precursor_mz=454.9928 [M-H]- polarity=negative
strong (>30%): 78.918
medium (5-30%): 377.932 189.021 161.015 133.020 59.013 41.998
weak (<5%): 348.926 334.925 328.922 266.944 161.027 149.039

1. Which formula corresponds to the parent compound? C17H15BrClFN4O3
2. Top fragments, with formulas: 78.918 Br-, 59.013 C2H3O2-, 41.998 CNO-
3. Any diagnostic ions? 78.918 = bromide; 41.998 = cyanate
4. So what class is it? Organoheterocyclic compounds / Benzimidazoles
5. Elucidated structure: Cn1cnc2c(F)c(Nc3ccc(Br)cc3Cl)c(C(=O)NOCCO)cc21
6. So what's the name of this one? Selumetinib
7. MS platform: Orbitrap ID-X
8. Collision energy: 60% (normalized)
